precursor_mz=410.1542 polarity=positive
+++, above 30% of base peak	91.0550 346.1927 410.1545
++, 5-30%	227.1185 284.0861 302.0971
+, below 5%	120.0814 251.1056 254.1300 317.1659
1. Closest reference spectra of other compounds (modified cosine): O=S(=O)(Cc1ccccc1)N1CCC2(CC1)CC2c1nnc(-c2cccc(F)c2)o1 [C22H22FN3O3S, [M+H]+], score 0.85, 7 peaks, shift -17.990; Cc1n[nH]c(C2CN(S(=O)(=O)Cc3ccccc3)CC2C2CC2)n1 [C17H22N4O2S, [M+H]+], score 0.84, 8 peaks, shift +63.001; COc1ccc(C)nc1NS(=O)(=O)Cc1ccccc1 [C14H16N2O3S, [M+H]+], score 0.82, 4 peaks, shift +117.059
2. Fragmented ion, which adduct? [M+H]+
3. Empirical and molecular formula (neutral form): C22H23N3O3S
4. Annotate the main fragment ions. 302.0971 C15H16N3O2S+; 284.0861 C15H14N3OS+; 254.1300 C15H16N3O+; 227.1185 C14H15N2O+; 91.0550 C7H7+
5. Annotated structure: O=S(=O)(Cc1ccccc1)N1CCC2(CC1)CC2c1nnc(-c2ccccc2)o1
6. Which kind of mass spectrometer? Bruker timsTOF Pro 2
7. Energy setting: 20 eV
8. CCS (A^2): 194.9
